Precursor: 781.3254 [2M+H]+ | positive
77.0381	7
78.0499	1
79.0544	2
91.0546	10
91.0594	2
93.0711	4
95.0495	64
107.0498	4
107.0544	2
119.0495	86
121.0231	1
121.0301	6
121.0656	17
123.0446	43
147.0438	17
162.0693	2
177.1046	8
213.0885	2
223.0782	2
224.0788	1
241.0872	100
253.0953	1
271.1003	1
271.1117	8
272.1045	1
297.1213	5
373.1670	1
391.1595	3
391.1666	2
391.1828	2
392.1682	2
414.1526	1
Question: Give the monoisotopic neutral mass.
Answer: 390.1580
Question: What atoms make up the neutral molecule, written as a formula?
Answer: C23H22N2O4
Question: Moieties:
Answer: amide; benzene ring
Question: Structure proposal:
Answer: CC(=O)Nc1ccc(NC(=O)c2ccccc2OCCOc2ccccc2)cc1
Question: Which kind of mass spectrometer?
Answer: Bruker timsTOF Pro 2
Question: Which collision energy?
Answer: 60 eV
Question: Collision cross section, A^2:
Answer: 267.8
